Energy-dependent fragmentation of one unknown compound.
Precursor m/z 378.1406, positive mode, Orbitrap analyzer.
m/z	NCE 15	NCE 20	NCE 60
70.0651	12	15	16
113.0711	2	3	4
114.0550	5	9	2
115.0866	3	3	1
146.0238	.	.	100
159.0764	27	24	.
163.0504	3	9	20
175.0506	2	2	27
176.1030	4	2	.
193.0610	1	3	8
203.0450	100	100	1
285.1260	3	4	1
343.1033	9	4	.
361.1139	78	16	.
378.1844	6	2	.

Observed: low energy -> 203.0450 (C10H7N2O3+) base peak; high energy -> 146.0238 (C8H4NO2+) base peak.
What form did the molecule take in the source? [M+H]+
Chemical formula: C16H19N5O6
Resolved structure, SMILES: C(=O)(Cn1c(=O)[nH]c2ccccc2c1=O)NC(CCCNC(N)=O)C(=O)O
